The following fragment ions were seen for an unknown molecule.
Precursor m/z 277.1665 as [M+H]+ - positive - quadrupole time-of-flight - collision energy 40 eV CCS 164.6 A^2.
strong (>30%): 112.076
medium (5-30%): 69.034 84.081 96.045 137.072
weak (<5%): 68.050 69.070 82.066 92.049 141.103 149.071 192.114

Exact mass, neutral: 276.1586. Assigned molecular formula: C14H20N4O2. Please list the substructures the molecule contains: lactam, methoxy, tertiary amine, pyrimidine. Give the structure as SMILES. N1(CCN2CCc3ncnc(OC)c3C2)CCCC1=O.
